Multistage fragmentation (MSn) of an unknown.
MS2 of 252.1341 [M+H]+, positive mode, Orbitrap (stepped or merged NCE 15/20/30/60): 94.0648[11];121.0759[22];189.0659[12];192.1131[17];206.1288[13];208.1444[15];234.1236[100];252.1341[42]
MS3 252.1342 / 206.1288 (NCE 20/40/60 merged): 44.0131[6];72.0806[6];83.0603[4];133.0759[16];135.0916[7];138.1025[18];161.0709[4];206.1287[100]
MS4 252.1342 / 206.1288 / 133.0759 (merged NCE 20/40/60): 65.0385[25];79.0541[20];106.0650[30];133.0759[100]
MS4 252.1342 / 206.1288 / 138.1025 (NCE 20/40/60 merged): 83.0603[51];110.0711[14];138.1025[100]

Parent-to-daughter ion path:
C12H18N3O3+, minus CH2O2 gives C11H16N3O+, minus C3H7NO gives C8H9N2+
C12H18N3O3+, minus CH2O2 gives C11H16N3O+, minus C4H4O gives C7H12N3+
formula	C12H17N3O3
smiles	n1(C)cc(C2C(C(=O)O)CCC(=O)N2CC)cn1
